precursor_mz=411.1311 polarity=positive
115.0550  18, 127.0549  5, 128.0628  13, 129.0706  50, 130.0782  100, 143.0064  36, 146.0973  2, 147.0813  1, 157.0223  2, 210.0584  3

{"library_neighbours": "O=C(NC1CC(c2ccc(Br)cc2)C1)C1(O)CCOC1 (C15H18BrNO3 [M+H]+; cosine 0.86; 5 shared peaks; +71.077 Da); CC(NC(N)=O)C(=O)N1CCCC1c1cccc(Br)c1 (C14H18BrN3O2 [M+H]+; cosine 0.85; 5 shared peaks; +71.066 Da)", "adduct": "[M+H]+", "formula": "C20H24ClFN2O2S", "groups": "secondary amine, sulfonamide, benzene ring, aryl fluoride, aryl chloride", "smiles": "CC(C)(CNC1CCCc2ccc(S(N)(=O)=O)cc21)c1cccc(Cl)c1F", "name": "8-{[2-(3-chloro-2-fluorophenyl)-2-methylpropyl]amino}-5,6,7,8-tetrahydronaphthalene-2-sulfonamide", "instrument": "Bruker timsTOF Pro 2", "collision_energy": "60 eV", "ccs": "191.5"}
